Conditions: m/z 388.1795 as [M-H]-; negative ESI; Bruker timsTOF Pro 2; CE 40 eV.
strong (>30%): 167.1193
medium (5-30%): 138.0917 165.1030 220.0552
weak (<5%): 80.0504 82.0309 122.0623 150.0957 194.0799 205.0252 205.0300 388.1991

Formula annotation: C21H28ClN3O2
In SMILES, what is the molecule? CC1CC1C(NC(=O)N1CCCCC1C1CNC(=O)C1)c1ccc(Cl)cc1
